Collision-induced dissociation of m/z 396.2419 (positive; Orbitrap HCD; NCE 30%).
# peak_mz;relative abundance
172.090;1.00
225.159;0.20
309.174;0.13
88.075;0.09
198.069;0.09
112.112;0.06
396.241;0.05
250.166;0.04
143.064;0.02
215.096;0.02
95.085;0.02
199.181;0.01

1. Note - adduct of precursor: [M+H]+
2. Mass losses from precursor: C4H9NO (morpholine) to 309.174
3. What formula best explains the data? C19H33N5O2S
4. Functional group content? tertiary amine; urea; morpholine
5. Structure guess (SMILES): CC(C)(C)c1nnc(CNC(=O)NCC2(N3CCOCC3)CCCCC2)s1
